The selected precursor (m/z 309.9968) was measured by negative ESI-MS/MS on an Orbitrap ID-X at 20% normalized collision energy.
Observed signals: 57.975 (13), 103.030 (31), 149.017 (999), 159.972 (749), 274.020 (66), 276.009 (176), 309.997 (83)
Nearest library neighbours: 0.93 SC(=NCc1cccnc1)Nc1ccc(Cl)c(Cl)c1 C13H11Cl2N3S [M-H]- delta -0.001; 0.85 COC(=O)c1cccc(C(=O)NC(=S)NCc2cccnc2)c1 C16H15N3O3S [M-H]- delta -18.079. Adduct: [M-H]-. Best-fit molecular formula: C13H11Cl2N3S. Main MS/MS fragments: 274.020 C13H9ClN3S-; 159.972 C6H4Cl2N-. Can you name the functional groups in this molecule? aniline nitrogen, benzene ring, pyridine, aryl chloride. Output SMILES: c1cc(NC(=S)NCc2ccncc2)c(Cl)cc1Cl.
